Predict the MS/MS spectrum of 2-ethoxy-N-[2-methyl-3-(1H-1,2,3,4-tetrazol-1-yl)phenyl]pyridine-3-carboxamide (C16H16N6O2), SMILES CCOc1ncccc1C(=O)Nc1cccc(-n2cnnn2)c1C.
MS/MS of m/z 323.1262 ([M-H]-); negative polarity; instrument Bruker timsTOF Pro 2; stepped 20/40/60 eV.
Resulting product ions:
dominant [30-100%]: 94.0301 / 145.0646 / 146.0728 / 172.0523 / 249.0787 / 295.1208 / 323.1275 | intermediate [5-30%]: 144.0570 / 222.0665 / 238.0858 / 266.0811 / 267.0904 | minor [0-5%]: 119.0247 / 129.0463 / 131.0489 / 131.0615 / 156.0571 / 221.0821 / 248.0696
Collision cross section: 179.8
